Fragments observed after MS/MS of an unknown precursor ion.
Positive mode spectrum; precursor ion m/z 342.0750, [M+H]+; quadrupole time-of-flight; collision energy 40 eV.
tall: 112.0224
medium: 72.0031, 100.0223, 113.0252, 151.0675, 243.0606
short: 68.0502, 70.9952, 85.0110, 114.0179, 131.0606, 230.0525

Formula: C14H16FN3O2S2
Smiles: Cc1csc(CNc2ccc(F)c(N3CCCS3(=O)=O)c2)n1
